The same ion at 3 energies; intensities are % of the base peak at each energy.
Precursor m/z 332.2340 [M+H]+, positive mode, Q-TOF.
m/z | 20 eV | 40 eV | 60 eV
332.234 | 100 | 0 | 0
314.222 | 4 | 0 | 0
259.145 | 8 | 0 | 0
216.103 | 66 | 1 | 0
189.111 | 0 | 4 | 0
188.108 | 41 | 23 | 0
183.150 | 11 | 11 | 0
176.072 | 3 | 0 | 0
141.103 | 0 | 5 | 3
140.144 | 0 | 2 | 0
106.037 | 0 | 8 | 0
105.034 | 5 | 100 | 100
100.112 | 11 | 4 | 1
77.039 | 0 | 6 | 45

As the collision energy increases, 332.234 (C19H30N3O2+) gives way to 105.034 (C7H5O+) as the dominant ion.
Q: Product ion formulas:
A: 216.103 C13H14NO2+, 188.108 C12H14NO+, 183.150 C10H19N2O+, 105.034 C7H5O+, 100.112 C6H14N+, 77.039 C6H5+
Q: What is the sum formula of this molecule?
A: C19H29N3O2
Q: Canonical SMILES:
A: CCN(CC)CCNC(=O)C1CCCCN1C(=O)c1ccccc1
